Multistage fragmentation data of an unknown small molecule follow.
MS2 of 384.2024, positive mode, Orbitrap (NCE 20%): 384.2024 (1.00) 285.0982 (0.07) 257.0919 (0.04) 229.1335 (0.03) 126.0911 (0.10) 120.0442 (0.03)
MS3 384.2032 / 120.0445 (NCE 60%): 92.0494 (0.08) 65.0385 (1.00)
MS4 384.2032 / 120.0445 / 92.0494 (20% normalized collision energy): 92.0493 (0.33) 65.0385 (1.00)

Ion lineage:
C20H26N5O3+, minus C13H20N4O2 gives C7H6NO+, minus CO gives C6H6N+
Q: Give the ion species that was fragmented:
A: [M+H]+
Q: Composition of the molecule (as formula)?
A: C20H25N5O3
Q: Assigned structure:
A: O=C(Nc1ccc(C(=O)N2CCCCCC2)cc1)c1cn(C2CCOC2)nn1
